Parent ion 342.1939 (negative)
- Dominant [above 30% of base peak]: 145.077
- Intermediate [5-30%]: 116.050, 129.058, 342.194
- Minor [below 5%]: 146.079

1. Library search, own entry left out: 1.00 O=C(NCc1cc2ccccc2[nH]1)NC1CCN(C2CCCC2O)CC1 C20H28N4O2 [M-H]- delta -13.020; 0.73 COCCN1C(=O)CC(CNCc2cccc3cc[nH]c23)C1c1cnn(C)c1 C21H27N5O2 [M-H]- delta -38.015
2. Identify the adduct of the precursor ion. [M-H]-
3. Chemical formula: C18H25N5O2
4. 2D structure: CNC(=O)CN1CCC(NC(=O)NCc2cc3ccccc3[nH]2)CC1
5. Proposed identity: 2-[4-({[(1H-indol-2-yl)methyl]carbamoyl}amino)piperidin-1-yl]-N-methylacetamide
6. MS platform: Bruker timsTOF Pro 2
7. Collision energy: 20/40/60 eV combined
8. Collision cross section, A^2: 201.9
